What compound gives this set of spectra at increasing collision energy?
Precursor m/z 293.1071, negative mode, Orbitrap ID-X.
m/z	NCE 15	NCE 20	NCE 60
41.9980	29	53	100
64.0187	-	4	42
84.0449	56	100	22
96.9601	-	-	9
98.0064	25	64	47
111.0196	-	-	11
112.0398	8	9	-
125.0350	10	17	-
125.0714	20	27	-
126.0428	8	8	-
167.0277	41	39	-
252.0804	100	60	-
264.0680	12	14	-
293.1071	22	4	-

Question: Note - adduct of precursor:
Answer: [M-H]-
Question: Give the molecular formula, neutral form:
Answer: C13H18N4O2S
Question: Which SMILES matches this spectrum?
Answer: CCc1onc(C)c1NC(=O)NC(C)c1ncc(C)s1
